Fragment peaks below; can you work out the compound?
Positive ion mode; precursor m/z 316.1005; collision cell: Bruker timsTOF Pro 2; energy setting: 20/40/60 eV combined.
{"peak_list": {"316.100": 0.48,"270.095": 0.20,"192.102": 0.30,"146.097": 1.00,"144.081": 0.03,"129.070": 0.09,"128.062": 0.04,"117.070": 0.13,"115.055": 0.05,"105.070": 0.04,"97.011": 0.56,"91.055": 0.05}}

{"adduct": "[M+H]+", "precursor_ion": "C17H18NO3S+", "formula": "C17H17NO3S", "smiles": "C1N(C(=O)Cc2ccsc2)CCC1(C(=O)O)c1ccccc1"}
